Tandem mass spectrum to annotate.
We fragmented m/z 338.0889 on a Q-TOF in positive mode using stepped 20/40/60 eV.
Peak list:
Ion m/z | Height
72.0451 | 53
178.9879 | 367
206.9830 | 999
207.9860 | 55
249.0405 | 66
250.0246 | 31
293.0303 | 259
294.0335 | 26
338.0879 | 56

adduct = [M+H]+
formula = C13H15ClF3N3O2
groups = amide, urea, benzene ring, trifluoromethyl, aryl chloride
smiles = CN(C)C(=O)NCCNC(=O)c1cc(Cl)cc(C(F)(F)F)c1
